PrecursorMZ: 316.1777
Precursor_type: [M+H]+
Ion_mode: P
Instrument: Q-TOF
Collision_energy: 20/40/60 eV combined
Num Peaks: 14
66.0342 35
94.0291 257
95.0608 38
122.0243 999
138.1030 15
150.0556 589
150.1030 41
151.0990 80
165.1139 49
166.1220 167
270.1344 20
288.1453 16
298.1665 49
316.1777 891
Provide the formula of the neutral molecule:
C16H21N5O2
2D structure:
CCOc1ccc(C(=O)NCc2cc(C)nc(N(C)C)n2)cn1
Which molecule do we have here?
N-{[2-(dimethylamino)-6-methylpyrimidin-4-yl]methyl}-6-ethoxypyridine-3-carboxamide
